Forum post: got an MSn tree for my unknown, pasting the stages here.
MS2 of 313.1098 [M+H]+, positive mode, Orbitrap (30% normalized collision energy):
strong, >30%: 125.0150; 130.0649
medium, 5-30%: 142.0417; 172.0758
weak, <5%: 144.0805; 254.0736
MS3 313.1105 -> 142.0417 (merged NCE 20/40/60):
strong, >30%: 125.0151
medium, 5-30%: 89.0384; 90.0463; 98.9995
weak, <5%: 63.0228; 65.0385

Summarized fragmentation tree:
C18H18ClN2O+ -(C11H9NO)-> C7H9ClN+
{"formula": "C18H17ClN2O", "smiles": "O=C(CCc1ccc2cc[nH]c2c1)NCc1cccc(Cl)c1", "name": "N-[(3-CHLOROPHENYL)METHYL]-3-(1H-INDOL-6-YL)PROPANAMIDE"}
